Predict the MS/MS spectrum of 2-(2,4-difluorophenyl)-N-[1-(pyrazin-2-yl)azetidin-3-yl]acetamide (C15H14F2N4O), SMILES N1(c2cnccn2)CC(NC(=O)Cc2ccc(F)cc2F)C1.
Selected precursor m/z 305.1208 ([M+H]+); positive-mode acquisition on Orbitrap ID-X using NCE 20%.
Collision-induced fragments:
#Product m/z,RelativeIntensity
305.1214,1.00
152.0819,0.02
151.0979,0.07
134.0713,0.85
108.0556,0.05
